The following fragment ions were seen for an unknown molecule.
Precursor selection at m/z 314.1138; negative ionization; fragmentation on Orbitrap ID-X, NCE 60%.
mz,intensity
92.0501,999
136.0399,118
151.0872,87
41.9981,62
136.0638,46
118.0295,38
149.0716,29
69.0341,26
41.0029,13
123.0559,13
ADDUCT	[M-H]-
NEUTRAL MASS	315.1219
DIAGNOSTIC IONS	41.9981 = cyanate
FORMULA	C16H17N3O4
RDBE	10
SMILES	CCc1n[nH]c(=O)c(C(=O)Nc2ccc(C(=O)O)cc2)c1CC
